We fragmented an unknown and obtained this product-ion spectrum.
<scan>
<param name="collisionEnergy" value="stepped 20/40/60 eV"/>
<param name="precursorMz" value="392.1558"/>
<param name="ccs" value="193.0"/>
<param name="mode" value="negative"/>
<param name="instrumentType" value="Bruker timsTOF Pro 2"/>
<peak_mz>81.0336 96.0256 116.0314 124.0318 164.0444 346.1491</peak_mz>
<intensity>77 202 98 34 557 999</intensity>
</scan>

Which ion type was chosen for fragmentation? [M+HCOO]-
Anyone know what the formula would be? C14H20F3N5O2
Structure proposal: CC(C)(NC(=O)Nc1ccn(CC(F)(F)F)n1)C(=O)N1CCCC1
